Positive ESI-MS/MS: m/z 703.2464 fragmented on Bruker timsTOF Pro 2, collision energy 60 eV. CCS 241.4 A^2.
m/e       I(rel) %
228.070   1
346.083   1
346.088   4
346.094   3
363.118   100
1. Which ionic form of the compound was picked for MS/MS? [2M+Na]+
2. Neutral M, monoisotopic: 340.1284
3. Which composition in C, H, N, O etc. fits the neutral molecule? C16H16N6O3
4. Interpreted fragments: 363.118 C16H16N6NaO3+
